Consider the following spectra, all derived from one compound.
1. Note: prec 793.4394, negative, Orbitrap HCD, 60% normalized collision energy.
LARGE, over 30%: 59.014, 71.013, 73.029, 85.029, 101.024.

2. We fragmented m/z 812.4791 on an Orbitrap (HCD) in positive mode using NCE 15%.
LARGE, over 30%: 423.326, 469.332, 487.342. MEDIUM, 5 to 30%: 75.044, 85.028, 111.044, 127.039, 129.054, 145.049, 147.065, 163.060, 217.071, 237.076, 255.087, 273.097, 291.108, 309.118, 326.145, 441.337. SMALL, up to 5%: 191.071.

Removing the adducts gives 794.4467 from 793.4394 as [M-H]-; 794.4453 from 812.4791 as [M+NH4]+.
Formula	C42H66O14
Fragments	from the [M-H]- precursor, 101.024 C4H5O3-, 85.029 C4H5O2-, 73.029 C3H5O2-, 71.013 C3H3O2-, 59.014 C2H3O2-
Class	Lipids and lipid-like molecules > Prenol lipids > Terpene glycosides
Smiles	CC12CCC(OC3OC(C)C(O)C(OC4OC(CO)C(O)C(O)C4O)C3O)C(C)(C)C1CCC1(C)C2CC=C2C3C(C)C(C)CCC3(C(=O)O)CCC21C(=O)O
Name	Quinovic acid glycoside 2
